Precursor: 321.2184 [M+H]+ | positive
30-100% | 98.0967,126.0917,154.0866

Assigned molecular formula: C18H28N2O3
If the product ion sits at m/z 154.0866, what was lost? C10H17NO
Functional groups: amide, lactam
Report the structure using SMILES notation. O=C1CCCCCN1CC(=O)N1CC2(CCOCC2)C1C1CC1
Instrument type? Bruker timsTOF Pro 2
CE: 40 eV
Collision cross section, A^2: 177.0
